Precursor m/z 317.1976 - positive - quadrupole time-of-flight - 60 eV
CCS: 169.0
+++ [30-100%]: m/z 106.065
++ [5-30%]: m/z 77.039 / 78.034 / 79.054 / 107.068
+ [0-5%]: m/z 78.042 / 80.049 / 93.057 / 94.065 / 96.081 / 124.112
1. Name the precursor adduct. [M+H]+
2. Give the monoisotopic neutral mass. 316.1899
3. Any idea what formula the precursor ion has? C17H25N4O2+
4. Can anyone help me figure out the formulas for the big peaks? 106.065 C7H8N+; 78.034 C5H4N+; 77.039 C6H5+
5. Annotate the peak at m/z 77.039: C6H5+
6. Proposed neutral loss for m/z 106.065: C10H17N3O2
7. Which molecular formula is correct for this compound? C17H24N4O2
8. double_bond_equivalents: 8
9. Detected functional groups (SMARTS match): methoxy; secondary amine; pyridine; pyrazole
10. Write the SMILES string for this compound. C(NC1CCOC1c1cnn(CCOC)c1)c1cnccc1C
